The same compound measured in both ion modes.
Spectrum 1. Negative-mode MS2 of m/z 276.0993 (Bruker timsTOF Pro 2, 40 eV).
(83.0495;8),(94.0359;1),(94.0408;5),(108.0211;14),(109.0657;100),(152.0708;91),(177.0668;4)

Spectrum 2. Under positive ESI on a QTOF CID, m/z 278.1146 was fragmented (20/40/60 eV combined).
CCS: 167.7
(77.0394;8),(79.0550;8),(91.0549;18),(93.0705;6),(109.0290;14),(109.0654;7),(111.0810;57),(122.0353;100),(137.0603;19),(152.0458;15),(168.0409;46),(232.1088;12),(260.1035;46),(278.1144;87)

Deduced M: 277.1066 from 276.0993 as [M-H]-, 277.1073 from 278.1146 as [M+H]+.
FORMULA: C13H15N3O4
FRAGMENTS: from the [M+H]+ precursor, 260.1035 C13H14N3O3+, 168.0409 C6H6N3O3+, 137.0603 C8H9O2+, 122.0353 C5H4N3O+, 111.0810 C7H11O+
SMILES: C(=O)(Nc1ccn(CC(=O)O)n1)c1occc1C(C)C
NAME: 2-{3-[3-(propan-2-yl)furan-2-amido]-1H-pyrazol-1-yl}acetic acid
